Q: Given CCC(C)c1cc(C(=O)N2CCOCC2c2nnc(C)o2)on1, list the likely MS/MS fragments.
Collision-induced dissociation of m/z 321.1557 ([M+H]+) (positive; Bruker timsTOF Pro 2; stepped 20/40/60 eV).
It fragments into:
{"masses": [86.061,152.071,153.068,181.061,208.109,236.104,237.124,321.156], "heights": [0.08,0.27,0.11,0.08,0.07,0.19,1.00,0.24], "label": ["C4H8NO+","C8H10NO2+","C7H9N2O2+","C8H9N2O3+","","","C12H17N2O3+","C15H21N4O4+"]}
Collision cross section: 179.6
